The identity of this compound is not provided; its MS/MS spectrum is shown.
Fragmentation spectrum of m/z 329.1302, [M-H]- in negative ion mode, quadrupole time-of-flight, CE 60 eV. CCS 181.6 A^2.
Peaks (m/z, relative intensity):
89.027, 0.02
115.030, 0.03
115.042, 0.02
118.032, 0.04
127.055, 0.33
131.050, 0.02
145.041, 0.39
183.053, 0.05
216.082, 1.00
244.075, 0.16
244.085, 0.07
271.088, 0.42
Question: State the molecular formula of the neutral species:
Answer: C21H18N2O2
Question: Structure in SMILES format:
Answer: O=C(Nc1ccccc1C(=O)NC1CC1)c1ccc2ccccc2c1
